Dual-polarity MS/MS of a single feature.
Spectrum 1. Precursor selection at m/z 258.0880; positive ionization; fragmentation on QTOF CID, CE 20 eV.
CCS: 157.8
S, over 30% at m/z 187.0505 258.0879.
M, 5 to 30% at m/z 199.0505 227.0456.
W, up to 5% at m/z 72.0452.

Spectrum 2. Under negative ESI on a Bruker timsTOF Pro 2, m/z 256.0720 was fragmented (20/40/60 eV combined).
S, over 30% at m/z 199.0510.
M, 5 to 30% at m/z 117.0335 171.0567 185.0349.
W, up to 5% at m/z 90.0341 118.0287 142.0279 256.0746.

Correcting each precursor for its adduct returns 257.0807 from 258.0880 as [M+H]+; 257.0793 from 256.0720 as [M-H]-.
Suggest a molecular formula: C13H11N3O3. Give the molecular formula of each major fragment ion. from the [M+H]+ precursor, 227.0456 C12H7N2O3+; 199.0505 C11H7N2O2+; 187.0505 C10H7N2O2+. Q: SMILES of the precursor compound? CNC(=O)Cn1cnc2c(oc3ccccc32)c1=O. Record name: N-methyl-2-{6-oxo-8-oxa-3,5-diazatricyclo[7.4.0.0,2,7]trideca-1(9),2(7),3,10,12-pentaen-5-yl}acetamide.
